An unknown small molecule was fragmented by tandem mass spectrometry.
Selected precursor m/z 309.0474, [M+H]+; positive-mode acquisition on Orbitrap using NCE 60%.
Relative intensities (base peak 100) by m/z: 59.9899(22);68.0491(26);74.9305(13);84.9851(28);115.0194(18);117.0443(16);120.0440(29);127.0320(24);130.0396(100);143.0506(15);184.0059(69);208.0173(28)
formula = C12H12N4O2S2
smiles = CCCc1nnc(NC2=NS(=O)(=O)c3ccccc32)s1
name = N-(5-propyl-1,3,4-thiadiazol-2-yl)-1,2-benzothiazol-3-amine 1,1-dioxide
